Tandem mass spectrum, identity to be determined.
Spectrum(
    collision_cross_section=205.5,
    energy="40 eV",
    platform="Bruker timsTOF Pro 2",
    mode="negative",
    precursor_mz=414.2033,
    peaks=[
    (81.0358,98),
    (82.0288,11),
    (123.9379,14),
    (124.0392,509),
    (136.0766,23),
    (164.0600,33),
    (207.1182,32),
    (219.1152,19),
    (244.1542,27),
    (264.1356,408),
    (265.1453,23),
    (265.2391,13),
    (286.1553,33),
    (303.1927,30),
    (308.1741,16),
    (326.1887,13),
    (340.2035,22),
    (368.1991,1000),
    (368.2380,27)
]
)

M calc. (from [M+HCOO]-): 414.2033 - 44.9982 = 369.2051 Da
Taking C21H27N3O3 from the 45 candidates at 10 ppm (-0.4 ppm error, RDBE 10).
Going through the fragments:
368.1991 C21H26N3O3-, loss of formic acid from the adduct (CH2O2)
264.1356 C13H18N3O3-, loss of C9H10O2
164.0600 C8H8N2O2-, loss of C14H20NO3
124.0392 C6H6NO2-, loss of C16H22N2O3
81.0358 C5H5O-, loss of C17H23N3O4
Proposed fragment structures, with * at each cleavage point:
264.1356 *NC(=O)CN1CCC(NC(=O)c2ccoc2C)CC1
124.0392 *NC(=O)c1ccoc1C
81.0358 *c1ccoc1C
Assigned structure Cc1ccccc1CNC(=O)CN1CCC(NC(=O)c2ccoc2C)CC1; molecular formula C21H27N3O3.
